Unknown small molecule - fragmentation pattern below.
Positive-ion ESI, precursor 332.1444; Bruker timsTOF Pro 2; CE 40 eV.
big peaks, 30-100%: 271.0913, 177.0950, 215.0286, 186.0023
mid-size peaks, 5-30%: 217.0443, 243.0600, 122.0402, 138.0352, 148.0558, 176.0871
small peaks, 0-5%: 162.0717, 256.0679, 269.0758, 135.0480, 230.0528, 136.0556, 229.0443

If [M+H]+ is correct, the neutral compound is 332.1444 - 1.0073 = 331.1371 Da.
Candidates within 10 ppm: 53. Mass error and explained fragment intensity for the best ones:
C22H18FNO -0.4 ppm, 89%
C12H16F3N7O +0.8 ppm, 98%
C14H22FN3O3S +1.6 ppm, 100%
C15H15F2N7 +4.3 ppm, 90%
C17H21N3O2S +5.1 ppm, 100%
C14H22FN3O3S and C17H21N3O2S tie on the fragments. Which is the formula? C14H22FN3O3S (+1.6 ppm, RDBE 5).
Which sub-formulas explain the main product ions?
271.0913 C12H16FN2O2S+, loss of C2H7NO
243.0600 C10H12FN2O2S+, loss of C4H11NO
217.0443 C8H10FN2O2S+, loss of C6H13NO
215.0286 C8H8FN2O2S+, loss of C6H15NO
186.0023 C7H5FNO2S+, loss of C7H18N2O
Observed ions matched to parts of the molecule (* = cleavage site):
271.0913 *C1CCN(c2ccc(S(=O)(=O)NC)cc2F)CC1
186.0023 *c1ccc(S(=O)(=O)NC)cc1F
Everything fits 3-fluoro-4-{4-[(2-hydroxyethyl)amino]piperidin-1-yl}-N-methylbenzene-1-sulfonamide, C14H22FN3O3S, SMILES CNS(=O)(=O)c1ccc(N2CCC(NCCO)CC2)c(F)c1.
